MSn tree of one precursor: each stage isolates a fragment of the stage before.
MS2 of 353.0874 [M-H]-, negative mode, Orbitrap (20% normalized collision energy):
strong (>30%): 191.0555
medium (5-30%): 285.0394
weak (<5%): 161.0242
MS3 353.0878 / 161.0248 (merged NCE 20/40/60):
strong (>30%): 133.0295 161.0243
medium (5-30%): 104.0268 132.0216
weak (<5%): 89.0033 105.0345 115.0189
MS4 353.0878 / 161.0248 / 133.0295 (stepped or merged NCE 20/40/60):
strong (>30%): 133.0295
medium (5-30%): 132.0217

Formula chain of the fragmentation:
C16H17O9-, minus C7H12O6 gives C9H5O3-, minus CO gives C8H5O2-
1. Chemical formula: C16H18O9
2. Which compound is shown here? 1-Caffeoylquinic acid
3. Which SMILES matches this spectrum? C1(O)CC(OC(=O)C=Cc2ccc(O)c(O)c2)(C(=O)O)CC(O)C1O
